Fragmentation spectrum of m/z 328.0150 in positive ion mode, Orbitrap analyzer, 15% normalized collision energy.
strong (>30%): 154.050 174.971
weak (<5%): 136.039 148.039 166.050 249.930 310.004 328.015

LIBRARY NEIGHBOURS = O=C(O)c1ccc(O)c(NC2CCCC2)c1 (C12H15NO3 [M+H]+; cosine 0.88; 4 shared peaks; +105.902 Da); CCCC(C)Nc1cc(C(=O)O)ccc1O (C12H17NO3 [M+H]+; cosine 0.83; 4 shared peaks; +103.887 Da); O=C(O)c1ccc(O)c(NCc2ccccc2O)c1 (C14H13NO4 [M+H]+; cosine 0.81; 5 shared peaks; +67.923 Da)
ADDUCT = [M+H]+
CANDIDATE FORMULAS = C8H8F2N3O7P (+2.8 ppm), C14H11Cl2NO4 (+3.7 ppm), C7H13ClF3N3O2S2 (-3.8 ppm), C13H5N5O4S (+4.6 ppm); 48 CHNOPSFCl formulas within 5 ppm
FORMULA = C14H11Cl2NO4
SMILES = O=C(O)c1ccc(NCc2cc(Cl)cc(Cl)c2O)cc1O
